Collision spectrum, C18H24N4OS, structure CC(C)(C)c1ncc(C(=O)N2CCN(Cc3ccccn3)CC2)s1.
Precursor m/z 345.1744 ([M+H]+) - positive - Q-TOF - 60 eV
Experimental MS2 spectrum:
207.0591 | 5 "C10H11N2OS+" / 196.0669 | 5 "C9H12N2OS+" / 168.0484 | 16 "C8H10NOS+" / 140.0535 | 58 "C7H10NS+" / 139.0455 | 4 "C7H9NS+" / 125.0297 | 4 "C6H7NS+" / 92.0498 | 4 "C6H6N+" / 83.9905 | 100 "C3H2NS+"
